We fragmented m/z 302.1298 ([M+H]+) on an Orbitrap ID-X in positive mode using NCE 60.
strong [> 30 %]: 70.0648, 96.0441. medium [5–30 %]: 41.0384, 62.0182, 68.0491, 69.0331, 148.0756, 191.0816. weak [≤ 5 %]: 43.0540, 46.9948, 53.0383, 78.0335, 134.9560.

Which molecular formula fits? C16H16FN3O2
Annotated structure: O=C(Nc1ccc(F)cc1)N1CCC(Oc2ccccn2)C1
